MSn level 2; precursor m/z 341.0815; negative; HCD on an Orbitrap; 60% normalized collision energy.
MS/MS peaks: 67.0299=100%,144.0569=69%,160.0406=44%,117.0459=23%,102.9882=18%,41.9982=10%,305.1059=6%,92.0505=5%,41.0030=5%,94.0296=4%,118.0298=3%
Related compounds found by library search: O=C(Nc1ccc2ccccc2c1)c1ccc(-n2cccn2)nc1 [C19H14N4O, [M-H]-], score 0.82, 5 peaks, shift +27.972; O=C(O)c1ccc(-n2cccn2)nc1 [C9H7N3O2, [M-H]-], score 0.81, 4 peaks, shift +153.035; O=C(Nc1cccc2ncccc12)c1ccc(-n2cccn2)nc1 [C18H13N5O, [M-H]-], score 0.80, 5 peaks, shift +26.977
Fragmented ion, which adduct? [M+Cl]-
Give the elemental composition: C17H14N4O2
Best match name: N-(3-acetylphenyl)-6-(1H-pyrazol-1-yl)nicotinamide
Canonical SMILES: CC(=O)c1cccc(NC(=O)c2ccc(-n3cccn3)nc2)c1
